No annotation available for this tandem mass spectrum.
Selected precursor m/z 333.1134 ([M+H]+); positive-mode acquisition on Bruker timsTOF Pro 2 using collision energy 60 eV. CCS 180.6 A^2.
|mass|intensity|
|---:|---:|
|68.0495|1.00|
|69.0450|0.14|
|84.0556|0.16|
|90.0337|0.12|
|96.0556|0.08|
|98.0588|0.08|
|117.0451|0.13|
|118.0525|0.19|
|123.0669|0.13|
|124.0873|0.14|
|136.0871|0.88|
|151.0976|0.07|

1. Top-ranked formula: C14H16N6O2S
2. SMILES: n1c(C)nc2n1CCCC2NS(=O)(=O)c1cnc(C)c(C#N)c1
3. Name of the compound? 5-cyano-6-methyl-N-{2-methyl-5H,6H,7H,8H-[1,2,4]triazolo[1,5-a]pyridin-8-yl}pyridine-3-sulfonamide
